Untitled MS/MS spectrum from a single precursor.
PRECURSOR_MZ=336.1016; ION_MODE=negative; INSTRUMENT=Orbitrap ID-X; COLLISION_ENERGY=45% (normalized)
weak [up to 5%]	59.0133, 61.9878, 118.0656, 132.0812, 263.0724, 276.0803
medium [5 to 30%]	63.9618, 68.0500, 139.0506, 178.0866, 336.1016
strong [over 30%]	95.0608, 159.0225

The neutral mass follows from [M-H]- as 336.1016 + 1.0073 = 337.1089 Da.
My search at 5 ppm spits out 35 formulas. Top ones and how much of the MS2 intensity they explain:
C10H20ClN7O2S +0.3 ppm, 99%
C9H20N7O3PS +0.8 ppm, 100%
C15H19N3O4S -2.2 ppm, 100%
Result: C15H19N3O4S (-2.2 ppm, RDBE 8). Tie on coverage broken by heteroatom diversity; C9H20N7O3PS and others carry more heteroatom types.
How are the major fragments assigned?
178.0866 C10H12NO2-, loss of C5H6N2O2S
159.0225 C5H7N2O2S-, loss of C10H11NO2
95.0608 C5H7N2-, loss of C10H11NO4S
63.9618 O2S-, loss of C15H18N3O2
ID: Cc1cnn(C)c1S(=O)(=O)Nc1ccc(CCCC(=O)O)cc1  FORMULA: C15H19N3O4S
